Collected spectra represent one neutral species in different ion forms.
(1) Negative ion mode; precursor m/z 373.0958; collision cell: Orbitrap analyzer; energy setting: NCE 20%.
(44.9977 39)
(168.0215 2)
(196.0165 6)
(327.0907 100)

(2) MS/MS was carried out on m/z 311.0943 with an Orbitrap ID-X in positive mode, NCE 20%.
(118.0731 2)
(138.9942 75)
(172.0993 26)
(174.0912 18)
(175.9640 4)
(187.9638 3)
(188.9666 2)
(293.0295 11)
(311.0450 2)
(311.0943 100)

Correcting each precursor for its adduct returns 328.0976 from 373.0958 as [M+HCOO]-, 328.0976 from 311.0943 as [M+H-H2O]+.
1. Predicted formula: C18H17ClN2O2
2. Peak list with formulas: from the [M+H-H2O]+ precursor, 174.0912 C11H12NO+; 172.0993 C11H12N2+; 138.9942 C7H4ClO+
3. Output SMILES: c1(C(=O)NCC(O)c2cn(C)c3ccccc23)cccc(Cl)c1
